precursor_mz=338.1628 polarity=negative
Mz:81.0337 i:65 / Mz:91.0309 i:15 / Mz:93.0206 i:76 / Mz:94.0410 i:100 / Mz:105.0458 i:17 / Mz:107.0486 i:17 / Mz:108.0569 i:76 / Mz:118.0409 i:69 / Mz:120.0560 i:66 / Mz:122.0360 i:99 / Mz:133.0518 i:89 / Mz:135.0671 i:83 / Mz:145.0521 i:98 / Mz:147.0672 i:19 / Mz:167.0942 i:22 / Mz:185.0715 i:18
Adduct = [M-H]-
Neutral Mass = 339.1695
Candidate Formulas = C18H21N5O2 (+1.6 ppm), C10H22F5N5O2 (+2.1 ppm), C10H26ClN9S (-5.8 ppm), C16H31Cl2NO2 (-9.2 ppm); 33 CHNOPSFCl formulas within 10 ppm
Formula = C18H21N5O2
Precursor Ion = C18H20N5O2-
Fragments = 145.0521 C7H5N4-; 122.0360 C5H4N3O-; 94.0410 C4H4N3-
Smiles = COC1CC(c2ncn[nH]2)N(Cc2cc(-c3ccc(C)cc3)no2)C1
Instrument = Bruker timsTOF Pro 2
Collision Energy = 60 eV
Ccs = 189.1
